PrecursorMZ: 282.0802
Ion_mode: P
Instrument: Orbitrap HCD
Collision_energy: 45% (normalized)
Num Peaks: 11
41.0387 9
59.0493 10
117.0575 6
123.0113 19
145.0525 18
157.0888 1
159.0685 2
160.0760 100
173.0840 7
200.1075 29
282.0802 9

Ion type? [M]+
Proposed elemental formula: C13H16NO4S+
Which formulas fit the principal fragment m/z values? 200.1075 C13H14NO+, 173.0840 C11H11NO+, 160.0760 C10H10NO+, 145.0525 C9H7NO+, 123.0113 C3H7O3S+, 117.0575 C8H7N+, 41.0387 C3H5+
Annotation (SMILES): C(C[n+]1cccc2cc(OC)ccc21)CS(=O)(=O)O
